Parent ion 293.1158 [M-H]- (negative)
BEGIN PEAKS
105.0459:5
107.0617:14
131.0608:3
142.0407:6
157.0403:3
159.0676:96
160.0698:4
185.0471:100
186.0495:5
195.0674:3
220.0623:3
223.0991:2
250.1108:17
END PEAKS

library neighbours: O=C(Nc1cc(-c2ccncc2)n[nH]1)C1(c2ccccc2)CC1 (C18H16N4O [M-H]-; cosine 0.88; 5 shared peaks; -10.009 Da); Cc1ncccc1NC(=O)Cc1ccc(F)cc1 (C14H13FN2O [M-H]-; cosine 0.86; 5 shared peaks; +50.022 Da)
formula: C15H14N6O
groups: amide, benzene ring, pyrazole
smiles: C1CCc2c(C(=O)Nc3cccc(-c4nnc[nH]4)c3)n[nH]c21
instrument: Bruker timsTOF Pro 2
collision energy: 40 eV
ccs: 172.8
